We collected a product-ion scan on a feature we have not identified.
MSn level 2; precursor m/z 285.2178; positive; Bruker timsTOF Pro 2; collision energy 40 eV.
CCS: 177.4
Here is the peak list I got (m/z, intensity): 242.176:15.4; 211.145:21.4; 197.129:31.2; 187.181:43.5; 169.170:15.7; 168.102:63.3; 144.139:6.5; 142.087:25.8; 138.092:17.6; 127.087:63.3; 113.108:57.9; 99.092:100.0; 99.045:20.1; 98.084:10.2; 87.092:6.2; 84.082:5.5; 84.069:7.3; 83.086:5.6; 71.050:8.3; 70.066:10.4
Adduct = [M+H]+
Formula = C15H28N2O3
Smiles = C1CN(C(=O)C2CCOC2)CCN1CC(O)C(C)(C)C
